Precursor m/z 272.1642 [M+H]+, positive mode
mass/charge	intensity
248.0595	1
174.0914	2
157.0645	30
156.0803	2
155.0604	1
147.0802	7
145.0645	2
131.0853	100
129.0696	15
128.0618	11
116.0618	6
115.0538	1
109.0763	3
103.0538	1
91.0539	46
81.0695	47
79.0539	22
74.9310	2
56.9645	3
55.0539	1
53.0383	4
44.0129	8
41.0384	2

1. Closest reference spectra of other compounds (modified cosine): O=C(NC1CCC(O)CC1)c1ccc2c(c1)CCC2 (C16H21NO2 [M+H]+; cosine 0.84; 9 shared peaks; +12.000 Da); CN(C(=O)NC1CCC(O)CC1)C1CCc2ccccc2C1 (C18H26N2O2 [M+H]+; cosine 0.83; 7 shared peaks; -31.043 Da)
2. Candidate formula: C17H21NO2
3. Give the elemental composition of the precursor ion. C17H22NO2+
4. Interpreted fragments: 157.0645 C11H9O+, 131.0853 C10H11+, 91.0539 C7H7+, 81.0695 C6H9+, 79.0539 C6H7+
5. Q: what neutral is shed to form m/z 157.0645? C6H13NO
6. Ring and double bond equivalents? 8
7. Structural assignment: C1=Cc2ccc(C(=O)NC3CCC(O)CC3)cc2CC1
8. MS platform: Orbitrap ID-X
9. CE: 60% (normalized)
